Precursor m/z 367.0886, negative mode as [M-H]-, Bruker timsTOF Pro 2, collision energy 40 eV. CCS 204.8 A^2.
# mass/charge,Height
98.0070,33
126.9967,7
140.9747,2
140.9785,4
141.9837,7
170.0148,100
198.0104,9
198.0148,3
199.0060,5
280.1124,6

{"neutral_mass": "368.0961", "formula": "C17H21ClN2O3S", "fragments": "98.0070 C4H4NS-", "smiles": "CCCOc1c(Cl)cc(C(=O)NCc2nc(C)cs2)cc1OCC"}
